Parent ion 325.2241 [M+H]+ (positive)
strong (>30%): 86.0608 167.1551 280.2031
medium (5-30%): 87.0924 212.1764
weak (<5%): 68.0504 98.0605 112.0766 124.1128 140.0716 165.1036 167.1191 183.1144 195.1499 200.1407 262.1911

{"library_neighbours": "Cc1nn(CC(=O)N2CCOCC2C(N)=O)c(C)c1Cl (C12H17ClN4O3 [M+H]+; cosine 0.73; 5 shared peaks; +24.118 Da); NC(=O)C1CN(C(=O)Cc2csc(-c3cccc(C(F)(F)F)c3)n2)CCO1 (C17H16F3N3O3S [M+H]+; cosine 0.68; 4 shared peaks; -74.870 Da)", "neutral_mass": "324.2161", "formula": "C16H28N4O3", "neutral_losses": "CH3NO (formamide (or NH3 + CO)) to 280.2031", "groups": "amide; alcohol; secondary amine; tertiary amine; piperazine; pyrrolidine", "smiles": "C1(C(N)=O)(N2CCN(C(=O)C3CC(O)CN3)CC2)CCCCC1", "name": "1-{4-[(2R,4S)-4-hydroxypyrrolidine-2-carbonyl]piperazin-1-yl}cyclohexane-1-carboxamide", "instrument": "Bruker timsTOF Pro 2", "collision_energy": "40 eV", "ccs": "175.1"}
